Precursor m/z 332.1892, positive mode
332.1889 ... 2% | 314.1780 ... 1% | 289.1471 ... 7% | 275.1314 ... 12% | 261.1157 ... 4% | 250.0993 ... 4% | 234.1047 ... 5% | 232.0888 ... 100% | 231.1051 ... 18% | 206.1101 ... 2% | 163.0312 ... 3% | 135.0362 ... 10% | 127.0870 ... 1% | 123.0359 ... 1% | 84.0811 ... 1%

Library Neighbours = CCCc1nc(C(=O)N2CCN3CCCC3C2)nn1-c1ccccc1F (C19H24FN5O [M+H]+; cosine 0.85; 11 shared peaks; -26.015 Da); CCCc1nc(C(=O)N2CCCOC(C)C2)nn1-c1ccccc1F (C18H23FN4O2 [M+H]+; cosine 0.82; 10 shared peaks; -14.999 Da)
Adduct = [M+H]+
Neutral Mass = 331.1808
Formula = C17H22FN5O
Rdbe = 9
Groups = amide; secondary amine; benzene ring; aryl fluoride
Smiles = CC(C)c1nc(C(=O)N2CCCNCC2)nn1-c1ccccc1F
Instrument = Bruker timsTOF Pro 2
Collision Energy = 40 eV
Ccs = 179.8
